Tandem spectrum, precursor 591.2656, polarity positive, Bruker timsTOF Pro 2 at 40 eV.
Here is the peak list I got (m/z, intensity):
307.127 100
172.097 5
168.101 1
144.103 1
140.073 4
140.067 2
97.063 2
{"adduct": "[2M+Na]+", "formula": "C13H20N2O5", "smiles": "COCc1cc(C(=O)N2CC(OC)CC2COC)no1"}
